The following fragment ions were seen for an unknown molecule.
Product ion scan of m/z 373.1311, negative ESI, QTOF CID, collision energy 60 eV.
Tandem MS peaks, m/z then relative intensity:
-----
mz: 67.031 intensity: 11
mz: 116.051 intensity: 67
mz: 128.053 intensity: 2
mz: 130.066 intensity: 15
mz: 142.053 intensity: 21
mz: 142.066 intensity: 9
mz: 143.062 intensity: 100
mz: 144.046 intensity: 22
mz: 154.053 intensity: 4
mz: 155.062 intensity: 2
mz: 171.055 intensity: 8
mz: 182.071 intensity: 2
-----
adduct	[M-H]-
formula	C21H18N4O3
name	(2S)-3-(1H-indol-3-yl)-2-{[4-(1H-pyrazol-1-yl)phenyl]formamido}propanoic acid
smiles	O=C(NC(Cc1c[nH]c2ccccc12)C(=O)O)c1ccc(-n2cccn2)cc1
